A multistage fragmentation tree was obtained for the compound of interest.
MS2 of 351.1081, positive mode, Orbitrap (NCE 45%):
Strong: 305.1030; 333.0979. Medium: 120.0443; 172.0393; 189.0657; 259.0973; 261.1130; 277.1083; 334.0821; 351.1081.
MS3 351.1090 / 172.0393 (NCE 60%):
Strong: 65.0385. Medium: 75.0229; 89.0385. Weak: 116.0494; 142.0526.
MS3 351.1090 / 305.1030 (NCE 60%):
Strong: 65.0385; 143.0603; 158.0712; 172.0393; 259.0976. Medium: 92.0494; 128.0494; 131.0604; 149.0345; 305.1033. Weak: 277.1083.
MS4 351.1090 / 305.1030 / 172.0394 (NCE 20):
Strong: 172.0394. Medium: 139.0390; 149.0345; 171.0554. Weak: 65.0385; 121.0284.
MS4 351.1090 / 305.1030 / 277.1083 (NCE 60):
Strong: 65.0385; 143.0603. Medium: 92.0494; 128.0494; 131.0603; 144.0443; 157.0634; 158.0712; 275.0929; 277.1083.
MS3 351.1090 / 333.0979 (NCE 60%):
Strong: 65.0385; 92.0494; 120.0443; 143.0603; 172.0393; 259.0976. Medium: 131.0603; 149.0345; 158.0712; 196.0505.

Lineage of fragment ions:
C18H15N4O4+, minus CH2O2 gives C17H13N4O2+, minus CO gives C16H13N4O+
C18H15N4O4+, minus H2O gives C18H13N4O3+
adduct	[M+H]+
formula	C18H14N4O4
smiles	O=C(O)c1ccc(Nc2ccnc(Nc3cccc(C(=O)O)c3)n2)cc1
